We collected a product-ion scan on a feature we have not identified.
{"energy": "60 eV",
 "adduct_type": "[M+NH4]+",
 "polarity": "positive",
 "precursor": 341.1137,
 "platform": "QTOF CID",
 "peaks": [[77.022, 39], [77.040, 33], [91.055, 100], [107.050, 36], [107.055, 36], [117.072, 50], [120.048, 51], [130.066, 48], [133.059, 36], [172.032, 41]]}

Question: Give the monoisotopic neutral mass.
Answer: 323.0803
Question: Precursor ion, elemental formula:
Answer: C13H20F3N2O3S+
Question: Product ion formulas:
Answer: 120.048 C4H10NOS+; 91.055 C7H7+
Question: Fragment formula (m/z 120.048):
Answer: C4H10NOS+
Question: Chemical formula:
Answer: C13H16F3NO3S
Question: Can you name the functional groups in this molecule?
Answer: sulfonamide; benzene ring; trifluoromethyl
Question: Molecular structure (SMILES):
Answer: FC(F)(F)CCS(=O)(=O)NCC1Oc2ccccc2C1C
